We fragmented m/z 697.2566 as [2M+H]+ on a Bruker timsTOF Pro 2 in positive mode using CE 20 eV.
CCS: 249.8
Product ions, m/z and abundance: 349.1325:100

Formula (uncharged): C16H20N4O3S
